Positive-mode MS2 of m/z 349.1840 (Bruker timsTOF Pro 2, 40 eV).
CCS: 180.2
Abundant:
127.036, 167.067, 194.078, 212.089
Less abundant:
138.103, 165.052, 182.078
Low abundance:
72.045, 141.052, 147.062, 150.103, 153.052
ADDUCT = [M+H]+
FORMULA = C18H22F2N4O
GROUPS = alcohol; tertiary amine; benzene ring; pyrrolidine; aryl fluoride
SMILES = OC1CC(c2cc(F)ccc2F)N(Cc2nnc3n2CCCCC3)C1
